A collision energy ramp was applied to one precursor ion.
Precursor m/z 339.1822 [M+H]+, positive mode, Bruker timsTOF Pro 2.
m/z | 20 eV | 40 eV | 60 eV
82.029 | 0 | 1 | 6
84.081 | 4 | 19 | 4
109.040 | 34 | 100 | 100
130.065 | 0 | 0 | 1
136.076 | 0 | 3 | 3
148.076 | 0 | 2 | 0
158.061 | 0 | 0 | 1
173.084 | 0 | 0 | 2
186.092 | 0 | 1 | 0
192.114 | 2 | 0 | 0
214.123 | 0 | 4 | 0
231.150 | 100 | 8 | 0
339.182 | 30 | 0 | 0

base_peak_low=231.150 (C14H19N2O+); base_peak_high=109.040 (C5H5N2O+)
Main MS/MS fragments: 231.150 C14H19N2O+; 109.040 C5H5N2O+; 84.081 C5H10N+
Which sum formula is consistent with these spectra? C19H22N4O2
Putative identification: 5-methoxy-3-[1-(5-methyl-1H-pyrazole-4-carbonyl)piperidin-4-yl]-1H-indole
Suggested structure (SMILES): COc1ccc2[nH]cc(C3CCN(C(=O)c4cn[nH]c4C)CC3)c2c1
